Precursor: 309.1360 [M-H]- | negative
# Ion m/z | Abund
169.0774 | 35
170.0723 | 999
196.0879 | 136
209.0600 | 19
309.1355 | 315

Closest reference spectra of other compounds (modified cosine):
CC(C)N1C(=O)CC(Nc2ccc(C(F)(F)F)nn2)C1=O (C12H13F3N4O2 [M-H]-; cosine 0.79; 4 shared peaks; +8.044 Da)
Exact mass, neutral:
310.1430
Formula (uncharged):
C17H18N4O2
SMILES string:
CC(C)N1C(=O)CC(Nc2ccnc(-c3ccccc3)n2)C1=O
Instrument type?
Bruker timsTOF Pro 2
Collision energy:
20/40/60 eV combined
CCS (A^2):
186.6
